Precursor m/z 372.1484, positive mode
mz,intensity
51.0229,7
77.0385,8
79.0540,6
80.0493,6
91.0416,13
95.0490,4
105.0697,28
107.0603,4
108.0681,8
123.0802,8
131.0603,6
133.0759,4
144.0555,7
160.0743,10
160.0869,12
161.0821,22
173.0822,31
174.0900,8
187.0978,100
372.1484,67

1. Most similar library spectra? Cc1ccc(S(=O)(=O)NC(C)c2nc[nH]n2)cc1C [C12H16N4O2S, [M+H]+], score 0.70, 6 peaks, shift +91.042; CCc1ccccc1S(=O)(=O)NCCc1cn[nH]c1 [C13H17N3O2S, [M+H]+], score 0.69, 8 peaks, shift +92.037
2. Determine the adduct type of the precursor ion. [M+H]+
3. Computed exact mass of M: 371.1416
4. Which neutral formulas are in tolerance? C18H21N5O2S (-1.3 ppm), C12H24Cl2FN7O (+2.1 ppm), C19H22N3O3P (+3.4 ppm), C18H18FN5O3 (+4.7 ppm); 37 CHNOPSFCl formulas within 5 ppm
5. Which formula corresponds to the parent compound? C18H21N5O2S
6. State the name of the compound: N-(2-((6-(1H-pyrrol-1-yl)pyridazin-3-yl)amino)ethyl)-2,5-dimethylbenzenesulfonamide
7. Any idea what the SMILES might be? c1cccn1-c1ccc(NCCNS(=O)(=O)c2cc(C)ccc2C)nn1
8. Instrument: Orbitrap ID-X, MSn scans merged into one pseudo-MS2
9. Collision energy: stepped or merged NCE 20/40/45/60
